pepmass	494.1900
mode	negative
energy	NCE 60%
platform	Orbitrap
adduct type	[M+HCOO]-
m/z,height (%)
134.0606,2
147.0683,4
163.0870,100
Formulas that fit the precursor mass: C17H27F3N7O2P (+0.5 ppm), C14H33Cl2N7O5 (-0.5 ppm), C16H34F2N3O5PS (-1.5 ppm), C23H26F3N3O3 (-1.8 ppm), C15H34Cl2FN7OS (+2.5 ppm); 89 CHNOPSFCl formulas within 5 ppm. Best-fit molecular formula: C23H26F3N3O3. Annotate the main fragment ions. 163.0870 C9H11N2O-, 147.0683 C9H9NO-. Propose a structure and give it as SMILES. O=C(NCc1cc2c([nH]c1=O)CCC2)NC(c1cccc(C(F)(F)F)c1)C1CCOCC1.
